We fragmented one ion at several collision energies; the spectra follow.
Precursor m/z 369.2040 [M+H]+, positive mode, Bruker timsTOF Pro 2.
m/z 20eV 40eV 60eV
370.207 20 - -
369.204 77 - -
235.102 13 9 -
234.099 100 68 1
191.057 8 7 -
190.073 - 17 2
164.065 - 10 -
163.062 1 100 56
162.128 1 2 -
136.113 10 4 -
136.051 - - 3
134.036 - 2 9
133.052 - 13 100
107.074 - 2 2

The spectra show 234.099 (C10H12N5O2+) as the strongest signal at low energy, with 133.052 (C6H5N4+) taking its place at high energy.
fragments	234.099 C10H12N5O2+, 190.073 C8H8N5O+, 163.062 C7H7N4O+, 133.052 C6H5N4+
formula	C19H24N6O2
smiles	CCN(CCNC(=O)Cn1cnc2c(cnn2C)c1=O)c1ccccc1C
